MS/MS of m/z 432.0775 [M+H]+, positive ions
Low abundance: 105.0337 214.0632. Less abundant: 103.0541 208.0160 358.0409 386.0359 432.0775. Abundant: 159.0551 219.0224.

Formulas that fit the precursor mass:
C20H18ClN3O4S (-1.0 ppm), C10H22Cl2F3N7S2 (-1.2 ppm), C15H12F3N5O7 (+3.1 ppm); 145 CHNOPSFCl formulas within 5 ppm
Proposed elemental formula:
C20H18ClN3O4S
Formula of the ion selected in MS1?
C20H19ClN3O4S+
Assigned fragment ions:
386.0359 C18H13ClN3O3S+, 219.0224 C10H7N2O2S+, 208.0160 C10H7ClNO2+
Which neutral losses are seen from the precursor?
C2H6O (ethanol) to 386.0359
Can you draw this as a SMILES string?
CCOC(=O)CN(C(=O)CSc1nnc(-c2ccccc2)o1)c1ccc(Cl)cc1
Which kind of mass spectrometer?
Orbitrap ID-X
Which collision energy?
20% (normalized)
